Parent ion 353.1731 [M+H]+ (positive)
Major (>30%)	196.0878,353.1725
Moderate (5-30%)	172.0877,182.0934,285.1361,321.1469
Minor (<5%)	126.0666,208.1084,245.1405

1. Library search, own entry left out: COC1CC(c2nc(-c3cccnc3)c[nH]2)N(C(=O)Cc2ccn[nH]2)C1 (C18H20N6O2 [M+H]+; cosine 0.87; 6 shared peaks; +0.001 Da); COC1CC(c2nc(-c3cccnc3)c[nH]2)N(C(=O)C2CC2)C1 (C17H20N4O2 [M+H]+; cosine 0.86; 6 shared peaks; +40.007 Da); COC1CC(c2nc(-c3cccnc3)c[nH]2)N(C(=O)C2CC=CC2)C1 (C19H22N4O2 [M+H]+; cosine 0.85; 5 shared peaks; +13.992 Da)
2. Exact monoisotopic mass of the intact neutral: 352.1648
3. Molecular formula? C18H20N6O2
4. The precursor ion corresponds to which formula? C18H21N6O2+
5. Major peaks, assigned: 321.1469 C17H17N6O+; 196.0878 C12H10N3+; 182.0934 C8H12N3O2+
6. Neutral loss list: CH4O (methanol) to 321.1469
7. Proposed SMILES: COC1CC(c2nc(-c3cccnc3)c[nH]2)N(C(=O)Cn2cccn2)C1
8. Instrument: Bruker timsTOF Pro 2
9. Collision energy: 20 eV
10. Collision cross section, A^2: 179.3
